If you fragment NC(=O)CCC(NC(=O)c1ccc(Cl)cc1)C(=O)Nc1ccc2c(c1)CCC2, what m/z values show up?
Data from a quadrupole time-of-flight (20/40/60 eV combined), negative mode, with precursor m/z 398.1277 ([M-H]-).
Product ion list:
398.128	758	C21H21ClN3O3-
327.092	75	C18H16ClN2O2-
265.039	999	C12H10ClN2O3-
222.034	27
194.038	67	C10H9ClNO-
194.002	131	C9H5ClNO2-
154.990	23
154.007	97	C7H5ClNO-
150.011	60	C8H5ClN-
132.082	213	C9H10N-
130.066	44	C9H8N-
128.036	28
111.001	42	C6H4Cl-
82.030	26	C4H4NO-
